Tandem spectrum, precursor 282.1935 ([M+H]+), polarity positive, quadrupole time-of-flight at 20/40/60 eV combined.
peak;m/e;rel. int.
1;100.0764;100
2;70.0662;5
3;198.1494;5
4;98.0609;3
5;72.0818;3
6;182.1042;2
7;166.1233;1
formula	C13H23N5O2
fragments	198.1494 C11H20NO2+; 100.0764 C5H10NO+; 98.0609 C5H8NO+; 70.0662 C4H8N+
smiles	COC1CCCC1C1COCCN1Cc1nnnn1C
